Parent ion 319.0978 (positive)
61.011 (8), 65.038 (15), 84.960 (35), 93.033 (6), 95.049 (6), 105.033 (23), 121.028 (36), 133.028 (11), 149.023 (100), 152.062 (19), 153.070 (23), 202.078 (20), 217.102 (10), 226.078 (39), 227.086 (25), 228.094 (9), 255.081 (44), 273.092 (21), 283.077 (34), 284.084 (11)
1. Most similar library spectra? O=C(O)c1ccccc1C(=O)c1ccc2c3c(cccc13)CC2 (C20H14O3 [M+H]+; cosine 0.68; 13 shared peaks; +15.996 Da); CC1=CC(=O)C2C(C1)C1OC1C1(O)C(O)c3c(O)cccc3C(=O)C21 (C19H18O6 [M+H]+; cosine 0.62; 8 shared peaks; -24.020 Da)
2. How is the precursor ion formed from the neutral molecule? [M+H]+
3. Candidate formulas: C8H9F3N10O (-2.4 ppm), C11H21Cl2FN2O3 (-2.5 ppm), C11H19N4O3PS (-3.2 ppm), C20H14O4 (+4.1 ppm); 37 CHNOPSFCl formulas within 5 ppm
4. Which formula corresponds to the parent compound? C20H14O4
5. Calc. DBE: 14
6. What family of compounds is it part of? Benzophenones
7. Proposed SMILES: O=C(O)c1ccccc1C(=O)c1ccc(O)c(-c2ccccc2)c1
8. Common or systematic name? Fendizoic acid
9. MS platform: Orbitrap ID-X
10. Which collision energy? NCE 60
